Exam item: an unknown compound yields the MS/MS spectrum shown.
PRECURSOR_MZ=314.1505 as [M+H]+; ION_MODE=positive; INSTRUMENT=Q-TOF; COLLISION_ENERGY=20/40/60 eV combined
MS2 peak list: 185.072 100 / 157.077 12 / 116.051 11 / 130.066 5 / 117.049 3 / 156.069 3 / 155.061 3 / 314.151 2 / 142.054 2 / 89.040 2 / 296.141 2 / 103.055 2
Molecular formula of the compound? C17H19N3O3. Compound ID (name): 2-[(2S)-1-[4-(3-methyl-1H-pyrazol-1-yl)benzoyl]pyrrolidin-2-yl]acetic acid. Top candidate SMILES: c1cn(-c2ccc(C(=O)N3CCCC3CC(=O)O)cc2)nc1C.
